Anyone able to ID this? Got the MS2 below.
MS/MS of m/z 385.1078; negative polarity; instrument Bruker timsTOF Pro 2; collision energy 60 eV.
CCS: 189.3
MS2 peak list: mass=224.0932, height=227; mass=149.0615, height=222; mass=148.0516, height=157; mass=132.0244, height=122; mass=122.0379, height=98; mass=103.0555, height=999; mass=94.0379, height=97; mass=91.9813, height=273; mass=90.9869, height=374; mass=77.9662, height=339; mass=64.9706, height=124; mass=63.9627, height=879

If [M-H]- is correct, the neutral compound is 385.1078 + 1.0073 = 386.1151 Da.
Accurate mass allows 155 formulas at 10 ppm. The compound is C16H22N2O7S (+0.8 ppm, 7 rings plus double bonds).
Peak-by-peak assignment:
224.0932 C11H14NO4-, loss of C5H7NO3S
149.0615 C9H9O2-, loss of C7H12N2O5S
148.0516 C9H8O2-, loss of C7H13N2O5S
103.0555 C8H7-, loss of C8H14N2O7S
91.9813 CH2NO2S-, loss of C15H19NO5
90.9869 C2H3O2S-, loss of C14H18N2O5
77.9662 NO2S-, loss of C16H21NO5
64.9706 HO2S-, loss of C16H20N2O5
63.9627 O2S-, loss of C16H21N2O5
Answer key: 3-(3,4-dimethoxyphenyl)-3-[2-(1,1-dioxo-1lambda6,2-thiazolidin-2-yl)acetamido]propanoic acid (C16H22N2O7S); SMILES COc1ccc(C(CC(=O)O)NC(=O)CN2CCCS2(=O)=O)cc1OC
